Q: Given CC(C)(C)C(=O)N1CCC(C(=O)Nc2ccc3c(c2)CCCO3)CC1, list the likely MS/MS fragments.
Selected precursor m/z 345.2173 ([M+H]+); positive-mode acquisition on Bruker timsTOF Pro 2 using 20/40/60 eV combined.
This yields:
82.0651 40 C5H8N+
84.0812 109 C5H10N+
94.0657 42 C6H8N+
112.0763 328 C6H10NO+
148.0759 49 C9H10NO+
149.0837 24 C9H11NO+
150.0918 28 C9H12NO+
168.1386 23 C10H18NO+
196.1337 208 C11H18NO2+
200.1072 296 C13H14NO+
243.1493 270 C15H19N2O+
259.1437 50 C15H19N2O2+
261.1598 135 C15H21N2O2+
345.2178 999 C20H29N2O3+
CCS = 188.9
